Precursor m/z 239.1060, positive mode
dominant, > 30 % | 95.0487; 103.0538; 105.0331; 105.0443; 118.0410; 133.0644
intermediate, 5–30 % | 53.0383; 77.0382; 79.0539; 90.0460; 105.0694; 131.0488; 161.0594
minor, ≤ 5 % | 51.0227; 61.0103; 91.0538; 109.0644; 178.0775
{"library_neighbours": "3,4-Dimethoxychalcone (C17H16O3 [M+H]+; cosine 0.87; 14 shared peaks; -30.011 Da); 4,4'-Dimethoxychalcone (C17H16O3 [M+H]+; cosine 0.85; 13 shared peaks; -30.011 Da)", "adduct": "[M+H]+", "neutral_mass": "238.0994", "formula": "C16H14O2", "fragments": "133.0644 C9H9O+, 105.0331 C7H5O+, 95.0487 C6H7O+", "groups": "ketone; methoxy; benzene ring", "smiles": "COc1ccc(C=CC(=O)c2ccccc2)cc1", "name": "4-Methoxychalcone", "instrument": "Orbitrap ID-X", "collision_energy": "NCE 60"}
